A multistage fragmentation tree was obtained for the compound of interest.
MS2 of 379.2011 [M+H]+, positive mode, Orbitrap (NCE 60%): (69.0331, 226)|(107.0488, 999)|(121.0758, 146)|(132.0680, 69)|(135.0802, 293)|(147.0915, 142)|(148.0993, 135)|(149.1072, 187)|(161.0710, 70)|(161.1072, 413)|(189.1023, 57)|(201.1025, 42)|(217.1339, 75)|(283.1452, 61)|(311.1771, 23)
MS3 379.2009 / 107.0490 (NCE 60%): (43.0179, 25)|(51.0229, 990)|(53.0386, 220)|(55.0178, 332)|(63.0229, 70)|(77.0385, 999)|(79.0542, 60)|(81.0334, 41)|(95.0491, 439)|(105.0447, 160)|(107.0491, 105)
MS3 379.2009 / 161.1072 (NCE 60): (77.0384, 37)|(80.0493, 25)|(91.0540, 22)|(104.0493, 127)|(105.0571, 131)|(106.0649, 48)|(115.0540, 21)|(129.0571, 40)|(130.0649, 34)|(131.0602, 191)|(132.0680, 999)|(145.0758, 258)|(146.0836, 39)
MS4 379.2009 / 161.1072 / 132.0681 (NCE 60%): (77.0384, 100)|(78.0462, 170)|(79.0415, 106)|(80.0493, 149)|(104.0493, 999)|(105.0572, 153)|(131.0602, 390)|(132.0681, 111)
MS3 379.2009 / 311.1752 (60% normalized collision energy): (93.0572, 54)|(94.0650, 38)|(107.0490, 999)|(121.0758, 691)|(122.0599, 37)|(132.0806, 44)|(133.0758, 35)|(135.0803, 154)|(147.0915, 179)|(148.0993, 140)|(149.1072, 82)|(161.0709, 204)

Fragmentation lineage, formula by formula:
C23H27N2O3+, minus C16H20N2O2 gives C7H7O+
C23H27N2O3+, minus C13H14O3 gives C10H13N2+, minus C2H5 gives C8H8N2+
C23H27N2O3+, minus C4H4O gives C19H23N2O2+
Question: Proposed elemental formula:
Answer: C23H26N2O3
Question: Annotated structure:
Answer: CCOc1ccc(CC(=O)Nc2ccc3c(c2)CCCN3C(=O)C2CC2)cc1
